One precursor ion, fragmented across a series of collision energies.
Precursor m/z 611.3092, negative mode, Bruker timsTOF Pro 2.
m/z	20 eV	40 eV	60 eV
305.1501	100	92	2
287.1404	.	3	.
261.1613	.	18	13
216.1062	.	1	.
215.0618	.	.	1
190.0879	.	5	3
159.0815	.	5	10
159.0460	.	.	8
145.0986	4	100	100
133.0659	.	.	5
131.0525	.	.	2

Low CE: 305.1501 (C16H21N2O4-) most intense. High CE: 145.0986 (C6H13N2O2-) most intense.
Adduct	[2M-H]-
Fragments	305.1501 C16H21N2O4-; 261.1613 C15H21N2O2-; 145.0986 C6H13N2O2-
Formula	C16H22N2O4
Smiles	N(CCN(C)C)(CC(=O)O)C(=O)C1CCOc2ccccc21
Name	2-[1-(3,4-dihydro-2H-1-benzopyran-4-yl)-N-[2-(dimethylamino)ethyl]formamido]acetic acid
